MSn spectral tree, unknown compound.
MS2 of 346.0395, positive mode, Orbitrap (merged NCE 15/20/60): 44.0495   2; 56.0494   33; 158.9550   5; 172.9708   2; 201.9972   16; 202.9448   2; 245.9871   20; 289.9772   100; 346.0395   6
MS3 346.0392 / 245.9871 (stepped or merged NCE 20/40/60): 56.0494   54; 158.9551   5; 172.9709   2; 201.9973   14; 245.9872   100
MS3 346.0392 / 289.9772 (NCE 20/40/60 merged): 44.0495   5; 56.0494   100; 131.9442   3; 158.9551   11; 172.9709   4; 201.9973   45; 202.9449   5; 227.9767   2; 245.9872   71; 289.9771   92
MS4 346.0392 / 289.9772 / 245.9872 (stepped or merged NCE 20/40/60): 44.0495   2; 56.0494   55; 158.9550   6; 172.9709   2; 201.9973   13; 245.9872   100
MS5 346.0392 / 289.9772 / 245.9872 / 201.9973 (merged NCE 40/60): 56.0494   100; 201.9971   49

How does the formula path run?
C12H17BrN3O4+, minus C5H8O2 gives C7H9BrN3O2+
C12H17BrN3O4+, minus C4H8 gives C8H9BrN3O4+, minus CO2 gives C7H9BrN3O2+, minus CO2 gives C6H9BrN3+
1. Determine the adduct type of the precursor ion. [M+H]+
2. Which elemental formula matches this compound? C12H16BrN3O4
3. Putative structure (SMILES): Brc1nc2n(c1C(=O)O)CCN(C(=O)OC(C)(C)C)C2
